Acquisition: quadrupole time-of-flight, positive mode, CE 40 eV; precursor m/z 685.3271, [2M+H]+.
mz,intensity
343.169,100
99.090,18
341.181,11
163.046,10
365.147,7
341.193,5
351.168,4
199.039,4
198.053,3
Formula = C16H26N2O4S
Smiles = CCOc1cc(S(=O)(=O)N2CCN(C)CC2)c(OCC)cc1C
